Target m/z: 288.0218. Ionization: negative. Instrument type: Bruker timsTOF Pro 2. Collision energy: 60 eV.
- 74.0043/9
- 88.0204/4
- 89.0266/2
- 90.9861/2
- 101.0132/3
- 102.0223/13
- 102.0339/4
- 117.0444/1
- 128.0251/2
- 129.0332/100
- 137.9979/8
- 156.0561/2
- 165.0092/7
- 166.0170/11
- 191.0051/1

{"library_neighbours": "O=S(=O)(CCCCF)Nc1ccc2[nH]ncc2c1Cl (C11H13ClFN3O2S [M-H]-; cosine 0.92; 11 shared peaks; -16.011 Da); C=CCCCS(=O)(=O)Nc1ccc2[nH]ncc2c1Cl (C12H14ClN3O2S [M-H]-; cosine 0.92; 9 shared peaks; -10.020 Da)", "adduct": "[M-H]-", "formula": "C10H12ClN3O3S", "smiles": "COCCS(=O)(=O)Nc1ccc2[nH]ncc2c1Cl"}
